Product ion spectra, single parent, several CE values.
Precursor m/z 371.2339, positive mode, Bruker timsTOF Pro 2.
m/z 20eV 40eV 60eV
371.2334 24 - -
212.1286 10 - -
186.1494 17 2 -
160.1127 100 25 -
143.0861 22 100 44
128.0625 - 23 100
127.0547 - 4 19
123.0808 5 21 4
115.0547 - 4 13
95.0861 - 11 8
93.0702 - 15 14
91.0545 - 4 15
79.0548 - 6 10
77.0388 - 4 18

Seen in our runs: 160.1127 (C11H14N+) tops the low-energy scan, 128.0625 (C10H8+) tops the high-energy scan.
By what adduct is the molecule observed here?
[M+H]+
Neutral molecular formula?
C22H30N2O3
Identified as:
3-{1H,1aH,2H,3H,7bH-cyclopropa[a]naphthalen-1-yl}-1-{3-ethoxy-7-oxaspiro[3.5]nonan-1-yl}urea
Top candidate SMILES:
CCOC1CC(NC(=O)NC2C3CCc4ccccc4C32)C12CCOCC2
